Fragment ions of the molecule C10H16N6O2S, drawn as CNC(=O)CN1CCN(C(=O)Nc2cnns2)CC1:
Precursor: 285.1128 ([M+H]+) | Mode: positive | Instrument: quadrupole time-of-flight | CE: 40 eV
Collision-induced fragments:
big peaks (above 30% of base peak): 99.092 [C5H11N2+] 127.992 [C3H2N3OS+]
mid-size peaks (5-30%): 71.990 125.071 [C6H9N2O+]
small peaks (below 5%): 70.065 [C4H8N+] 84.068 [C4H8N2+] 158.129 [C7H16N3O+] 184.109 [C8H14N3O2+]
Ion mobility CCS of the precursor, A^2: 168.9
